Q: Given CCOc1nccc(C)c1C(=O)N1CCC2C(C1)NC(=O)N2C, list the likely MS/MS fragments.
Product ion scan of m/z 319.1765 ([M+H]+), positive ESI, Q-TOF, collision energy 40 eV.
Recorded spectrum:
80.0500, 7 C5H6N+
108.0445, 2 C6H6NO+
136.0397, 100 C7H6NO2+
156.1136, 6 C7H14N3O+
164.0711, 17 C9H10NO2+
